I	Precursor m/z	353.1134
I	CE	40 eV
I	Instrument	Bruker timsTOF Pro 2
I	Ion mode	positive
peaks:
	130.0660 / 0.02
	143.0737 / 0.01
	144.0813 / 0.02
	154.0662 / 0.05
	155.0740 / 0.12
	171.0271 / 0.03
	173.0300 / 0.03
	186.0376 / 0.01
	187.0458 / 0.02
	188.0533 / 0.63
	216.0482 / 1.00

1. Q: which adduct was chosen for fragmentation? [M+H]+
2. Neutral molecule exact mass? 352.1057
3. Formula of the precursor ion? C17H19F2N2O2S+
4. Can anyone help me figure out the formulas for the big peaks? 216.0482 C12H10NOS+; 188.0533 C11H10NS+
5. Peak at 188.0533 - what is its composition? C11H10NS+
6. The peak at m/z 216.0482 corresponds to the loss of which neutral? C5H9F2NO
7. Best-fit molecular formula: C17H18F2N2O2S
8. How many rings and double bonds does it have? 9
9. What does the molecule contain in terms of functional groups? amide, thiophene
10. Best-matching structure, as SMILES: O=C(c1c(-n2cccc2)sc2c1CCC2)N1CCOCC(F)(F)C1
11. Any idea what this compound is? 6,6-difluoro-4-[2-(1H-pyrrol-1-yl)-4H,5H,6H-cyclopenta[b]thiophene-3-carbonyl]-1,4-oxazepane
